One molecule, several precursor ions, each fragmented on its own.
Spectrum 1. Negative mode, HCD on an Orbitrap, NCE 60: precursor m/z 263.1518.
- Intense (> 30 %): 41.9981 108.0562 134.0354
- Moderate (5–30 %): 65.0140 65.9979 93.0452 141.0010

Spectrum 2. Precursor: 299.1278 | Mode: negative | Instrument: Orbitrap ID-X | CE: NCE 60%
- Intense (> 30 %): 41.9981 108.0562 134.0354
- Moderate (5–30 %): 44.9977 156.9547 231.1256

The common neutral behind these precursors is 264.1591 from 263.1518 as [M-H]-; 264.1584 from 299.1278 as [M+Cl]-.
FORMULA	C13H20N4O2
FRAGMENTS	from the [M+Cl]- precursor, 231.1256 C12H15N4O-; 134.0354 C6H4N3O-; 108.0562 C5H6N3-; 41.9981 CNO-
SMILES	COC1(C)CCCN(C(=O)Nc2ccnnc2C)C1
